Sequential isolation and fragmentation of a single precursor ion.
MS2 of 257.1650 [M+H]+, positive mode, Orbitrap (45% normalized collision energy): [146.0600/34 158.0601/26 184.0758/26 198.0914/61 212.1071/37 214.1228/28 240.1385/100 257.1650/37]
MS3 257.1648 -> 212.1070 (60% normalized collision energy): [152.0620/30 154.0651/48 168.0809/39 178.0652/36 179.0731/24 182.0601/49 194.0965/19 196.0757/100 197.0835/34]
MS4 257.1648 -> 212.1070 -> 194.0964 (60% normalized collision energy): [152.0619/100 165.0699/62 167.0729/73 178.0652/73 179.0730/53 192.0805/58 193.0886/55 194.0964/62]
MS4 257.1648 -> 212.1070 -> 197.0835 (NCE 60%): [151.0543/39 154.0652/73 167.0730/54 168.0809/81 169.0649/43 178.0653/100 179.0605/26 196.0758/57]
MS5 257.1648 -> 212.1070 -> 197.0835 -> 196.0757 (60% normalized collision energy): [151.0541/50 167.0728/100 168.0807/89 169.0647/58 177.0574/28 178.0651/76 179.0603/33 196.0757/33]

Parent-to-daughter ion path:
C16H21N2O+ -(C2H7N)-> C14H14NO+ -(H2O)-> C14H12N+
C16H21N2O+ -(C2H7N)-> C14H14NO+ -(CH3)-> C13H11NO+ -(H)-> C13H10NO+
formula: C16H20N2O
class: Organoheterocyclic compounds / Phenanthrolines
np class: Alkaloids; Pseudoalkaloids; Terpenoid alkaloids
smiles: CC1=CC2Cc3[nH]c(=O)ccc3C3(C1)NCCCC23
name: huperzine b
main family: Lycopodiaceae
